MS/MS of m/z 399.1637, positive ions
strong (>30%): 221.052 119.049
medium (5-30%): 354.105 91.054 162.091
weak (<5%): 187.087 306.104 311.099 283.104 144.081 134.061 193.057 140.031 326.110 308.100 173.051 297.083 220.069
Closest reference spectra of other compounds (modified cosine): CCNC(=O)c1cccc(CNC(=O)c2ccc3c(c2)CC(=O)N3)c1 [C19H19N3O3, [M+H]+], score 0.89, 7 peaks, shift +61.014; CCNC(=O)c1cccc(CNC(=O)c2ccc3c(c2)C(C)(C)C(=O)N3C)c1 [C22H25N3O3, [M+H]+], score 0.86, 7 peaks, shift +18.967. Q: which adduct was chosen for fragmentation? [M+H]+. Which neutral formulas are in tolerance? C15H28ClFN4O3S (+2.4 ppm), C21H20F2N4O2 (+2.5 ppm), C21H28F2OS2 (+3.7 ppm); 132 CHNOPSFCl formulas within 10 ppm. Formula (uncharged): C21H20F2N4O2. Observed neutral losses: C2H7N (dimethylamine or ethylamine) to 354.105. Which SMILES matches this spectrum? CCNC(=O)c1cccc(CNC(=O)c2nn(-c3c(F)cccc3F)cc2C)c1. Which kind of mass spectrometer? Bruker timsTOF Pro 2. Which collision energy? 40 eV. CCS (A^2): 189.1.
